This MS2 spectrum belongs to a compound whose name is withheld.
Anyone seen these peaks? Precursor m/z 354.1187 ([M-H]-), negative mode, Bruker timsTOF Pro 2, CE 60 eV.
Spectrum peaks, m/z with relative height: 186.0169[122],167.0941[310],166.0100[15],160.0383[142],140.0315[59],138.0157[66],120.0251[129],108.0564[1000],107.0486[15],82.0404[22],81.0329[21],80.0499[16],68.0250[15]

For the [M-H]- case the neutral comes to 354.1187 + 1.0073 = 355.1260 Da.
Accurate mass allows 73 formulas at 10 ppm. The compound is C15H16F3N5O2 (+1.0 ppm, 9 rings plus double bonds).
How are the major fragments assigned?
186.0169 C8H3F3NO-, loss of C7H12N4O
167.0941 C7H11N4O-, loss of C8H4F3NO
160.0383 C7H5F3N-, loss of C8H10N4O2
140.0315 C7H4F2N-, loss of C8H11FN4O2
138.0157 C7H2F2N-, loss of C8H13FN4O2
120.0251 C7H3FN-, loss of C8H12F2N4O2
108.0564 C5H6N3-, loss of C10H9F3N2O2
Rough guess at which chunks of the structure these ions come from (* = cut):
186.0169 *C(=O)Cc1cnccc1C(F)(F)F
167.0941 *NCC1CCC(c2ncn[nH]2)O1
160.0383 *Cc1cnccc1C(F)(F)F
108.0564 *CCC(*)c1ncn[nH]1
Our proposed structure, O=C(Cc1cnccc1C(F)(F)F)NCC1CCC(c2ncn[nH]2)O1, matches the formula C15H16F3N5O2.
